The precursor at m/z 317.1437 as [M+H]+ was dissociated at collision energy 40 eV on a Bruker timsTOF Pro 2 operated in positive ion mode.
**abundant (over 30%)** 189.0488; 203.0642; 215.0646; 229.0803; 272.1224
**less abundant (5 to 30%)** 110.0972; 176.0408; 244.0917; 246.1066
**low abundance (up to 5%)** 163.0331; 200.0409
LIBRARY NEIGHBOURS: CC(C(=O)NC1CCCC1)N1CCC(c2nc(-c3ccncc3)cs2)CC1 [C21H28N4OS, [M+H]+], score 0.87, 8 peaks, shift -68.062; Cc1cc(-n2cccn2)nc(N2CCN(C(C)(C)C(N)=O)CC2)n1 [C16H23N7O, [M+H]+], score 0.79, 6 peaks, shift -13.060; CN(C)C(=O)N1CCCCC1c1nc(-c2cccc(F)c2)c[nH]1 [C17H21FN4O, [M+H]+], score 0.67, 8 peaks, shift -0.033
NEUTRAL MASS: 316.1358
CANDIDATE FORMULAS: C8H22ClFN8S (+1.1 ppm), C16H20N4OS (+2.0 ppm), C12H25FO6S (+2.6 ppm), C8H16F4N8O (-6.0 ppm), C15H24O5S (+6.3 ppm); 43 CHNOPSFCl formulas within 10 ppm
FORMULA: C16H20N4OS
FRAGMENTS: 272.1224 C15H18N3S+, 229.0803 C13H13N2S+, 215.0646 C12H11N2S+, 203.0642 C11H11N2S+, 189.0488 C10H9N2S+
RDBE: 9
SMILES: CC(C(N)=O)N1CCC(c2nc(-c3ccncc3)cs2)CC1
